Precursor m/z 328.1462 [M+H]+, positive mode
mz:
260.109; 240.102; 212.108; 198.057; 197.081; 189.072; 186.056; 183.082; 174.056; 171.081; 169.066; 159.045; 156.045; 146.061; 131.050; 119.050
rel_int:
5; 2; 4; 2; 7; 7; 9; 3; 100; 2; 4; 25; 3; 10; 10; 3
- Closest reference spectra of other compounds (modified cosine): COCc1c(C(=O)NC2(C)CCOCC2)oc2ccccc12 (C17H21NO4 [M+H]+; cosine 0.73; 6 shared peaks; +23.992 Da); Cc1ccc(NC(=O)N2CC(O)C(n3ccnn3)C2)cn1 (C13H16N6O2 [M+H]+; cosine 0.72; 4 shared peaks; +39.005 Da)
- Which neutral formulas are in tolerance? C18H18FN3O2 (+1.9 ppm), C13H19ClFN7 (+4.5 ppm), C12H20F3N3O4 (-5.1 ppm), C10H23ClFN7S (-5.8 ppm); 42 CHNOPSFCl formulas within 10 ppm
- What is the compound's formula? C18H18FN3O2
- Peak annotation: 260.109 C15H15FNO2+, 186.056 C11H8NO2+, 174.056 C10H8NO2+, 159.045 C10H7O2+
- Structure, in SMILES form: O=C(NCC1(CF)CC1)c1oc2ccccc2c1Cn1cccn1
- Chemical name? N-{[1-(fluoromethyl)cyclopropyl]methyl}-3-[(1H-pyrazol-1-yl)methyl]-1-benzofuran-2-carboxamide
- MS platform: Bruker timsTOF Pro 2
- Which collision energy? 40 eV
- CCS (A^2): 176.8
